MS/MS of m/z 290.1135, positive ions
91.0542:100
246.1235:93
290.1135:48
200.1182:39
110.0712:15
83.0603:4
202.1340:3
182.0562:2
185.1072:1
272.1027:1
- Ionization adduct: [M+H]+
- Candidate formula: C14H15N3O4
- Product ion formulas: 246.1235 C13H16N3O2+; 200.1182 C12H14N3+; 91.0542 C7H7+
- Annotated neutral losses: CO2 (carbon dioxide) to 246.1235
- What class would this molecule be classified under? Carboxylic acids and derivatives / Amino acids, peptides, and analogues
- Which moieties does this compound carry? carboxylic acid, carbamate, benzene ring, imidazole
- Please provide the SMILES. O=C(NC(Cc1cnc[nH]1)C(=O)O)OCc1ccccc1
- Compound: Z-His-OH
- Which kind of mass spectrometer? Orbitrap ID-X
- CE: NCE 20
